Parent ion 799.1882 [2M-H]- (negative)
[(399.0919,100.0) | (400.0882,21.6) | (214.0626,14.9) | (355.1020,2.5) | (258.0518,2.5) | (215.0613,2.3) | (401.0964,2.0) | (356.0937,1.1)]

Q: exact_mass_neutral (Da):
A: 400.0983
Q: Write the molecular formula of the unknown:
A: C19H14F2N4O4
Q: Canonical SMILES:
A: c1(F)ccc(N2CC(C(=O)Nc3ccc(-c4noc(=O)[nH]4)cc3)CC2=O)c(F)c1
Q: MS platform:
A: Bruker timsTOF Pro 2
Q: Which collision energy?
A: 40 eV
Q: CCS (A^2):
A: 279.1
